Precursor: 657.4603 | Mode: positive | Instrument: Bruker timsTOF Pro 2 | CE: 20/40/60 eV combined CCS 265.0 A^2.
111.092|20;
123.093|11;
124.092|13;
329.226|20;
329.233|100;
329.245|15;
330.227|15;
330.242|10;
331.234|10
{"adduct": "[2M+H]+", "formula": "C19H28N4O", "precursor_ion": "C38H57N8O2+", "smiles": "Cc1nn(C)c(C)c1CNC(=O)NCc1ccccc1CC(C)C"}
